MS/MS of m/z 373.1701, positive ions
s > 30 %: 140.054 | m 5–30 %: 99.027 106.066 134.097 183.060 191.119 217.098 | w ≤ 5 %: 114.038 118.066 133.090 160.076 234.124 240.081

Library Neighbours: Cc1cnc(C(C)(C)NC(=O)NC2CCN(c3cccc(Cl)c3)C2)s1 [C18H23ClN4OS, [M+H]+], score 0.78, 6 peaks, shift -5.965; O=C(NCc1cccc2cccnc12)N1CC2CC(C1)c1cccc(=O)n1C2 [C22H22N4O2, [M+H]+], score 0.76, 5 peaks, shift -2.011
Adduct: [M+H]+
Candidate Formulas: C19H24N4O2S (+2.2 ppm), C13H27Cl2FN6O (+5.6 ppm), C16H34ClO3PS (-7.1 ppm); 83 CHNOPSFCl formulas within 10 ppm
Formula: C19H24N4O2S
Fragments: 191.119 C11H15N2O+; 140.054 C7H10NS+; 134.097 C9H12N+
Smiles: Cc1nc(C)c(C(C)NC(=O)NCC(=O)N2CCCc3ccccc32)s1
Instrument: Bruker timsTOF Pro 2
Collision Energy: stepped 20/40/60 eV
Ccs: 185.9
